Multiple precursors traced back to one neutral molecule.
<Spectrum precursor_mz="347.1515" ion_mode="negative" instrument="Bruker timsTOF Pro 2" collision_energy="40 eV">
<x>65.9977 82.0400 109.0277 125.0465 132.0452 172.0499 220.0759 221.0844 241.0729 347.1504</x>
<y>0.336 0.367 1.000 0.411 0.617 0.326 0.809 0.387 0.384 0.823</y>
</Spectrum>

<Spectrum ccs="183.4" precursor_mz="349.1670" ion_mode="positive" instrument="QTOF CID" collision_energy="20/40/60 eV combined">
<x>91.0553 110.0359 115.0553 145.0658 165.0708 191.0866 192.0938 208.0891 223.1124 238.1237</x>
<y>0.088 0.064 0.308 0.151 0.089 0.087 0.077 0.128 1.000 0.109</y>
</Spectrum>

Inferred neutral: 348.1588 from 347.1515 as [M-H]-, 348.1597 from 349.1670 as [M+H]+
{"formula": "C20H20N4O2", "fragments": "from the [M-H]- precursor, 241.0729 C12H9N4O2-, 221.0844 C13H9N4-, 220.0759 C15H10NO-, 132.0452 C8H6NO-, 125.0465 C4H5N4O-", "smiles": "COc1ccc2c(c1)CN(C(=O)c1n[nH]nc1C)C(c1ccccc1)C2"}
